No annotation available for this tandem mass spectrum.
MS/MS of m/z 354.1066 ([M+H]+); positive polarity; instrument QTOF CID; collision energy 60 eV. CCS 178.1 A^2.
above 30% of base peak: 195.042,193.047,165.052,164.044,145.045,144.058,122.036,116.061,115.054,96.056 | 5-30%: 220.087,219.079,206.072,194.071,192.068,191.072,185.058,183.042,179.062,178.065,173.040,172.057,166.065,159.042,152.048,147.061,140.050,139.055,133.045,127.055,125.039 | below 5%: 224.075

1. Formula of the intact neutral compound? C16H14F3N3O3
2. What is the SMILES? O=C(O)Cn1ccc(NC(=O)C2CC2c2ccccc2C(F)(F)F)n1
